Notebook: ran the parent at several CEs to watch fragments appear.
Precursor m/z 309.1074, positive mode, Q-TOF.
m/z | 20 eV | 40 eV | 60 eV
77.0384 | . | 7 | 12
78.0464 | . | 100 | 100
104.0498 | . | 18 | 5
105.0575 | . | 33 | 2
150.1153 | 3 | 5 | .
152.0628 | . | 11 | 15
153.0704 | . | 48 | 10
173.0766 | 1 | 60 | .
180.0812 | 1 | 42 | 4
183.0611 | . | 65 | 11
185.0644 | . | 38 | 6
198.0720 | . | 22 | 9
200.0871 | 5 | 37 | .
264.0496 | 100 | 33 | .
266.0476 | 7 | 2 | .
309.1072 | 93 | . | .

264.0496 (C13H11FNO2S+) is most intense at low collision energy but is overtaken by 78.0464 (C6H6+) at high collision energy.
Q: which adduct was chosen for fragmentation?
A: [M+H]+
Q: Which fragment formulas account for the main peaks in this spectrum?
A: 264.0496 C13H11FNO2S+; 105.0575 C7H7N+; 104.0498 C7H6N+; 78.0464 C6H6+; 77.0384 C6H5+
Q: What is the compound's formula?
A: C15H17FN2O2S
Q: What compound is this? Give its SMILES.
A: CN(C)Cc1cccc(NS(=O)(=O)c2cccc(F)c2)c1
Q: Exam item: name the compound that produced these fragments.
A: N-{3-[(dimethylamino)methyl]phenyl}-3-fluorobenzene-1-sulfonamide
